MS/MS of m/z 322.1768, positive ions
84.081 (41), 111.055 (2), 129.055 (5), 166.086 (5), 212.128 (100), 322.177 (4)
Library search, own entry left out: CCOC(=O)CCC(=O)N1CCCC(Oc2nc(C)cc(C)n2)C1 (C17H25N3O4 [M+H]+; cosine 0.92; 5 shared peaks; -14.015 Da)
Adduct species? [M+H]+
What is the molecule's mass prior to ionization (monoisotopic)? 321.1689
Which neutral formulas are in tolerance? C16H23N3O4 (+2.1 ppm), C14H25F2N3OS (+2.8 ppm), C19H22F3N (-2.8 ppm), C14H28NO5P (-3.1 ppm); 12 CHNOPSFCl formulas within 5 ppm
Elemental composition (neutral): C16H23N3O4
Which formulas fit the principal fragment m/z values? 212.128 C11H18NO3+; 166.086 C9H12NO2+; 84.081 C5H10N+
What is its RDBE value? 7
Anyone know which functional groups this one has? ester; amide; piperidine; pyrimidine
SMILES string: CCOC(=O)CCC(=O)N1CCCC(Oc2ccnc(C)n2)C1
MS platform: Orbitrap ID-X
Which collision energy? NCE 15
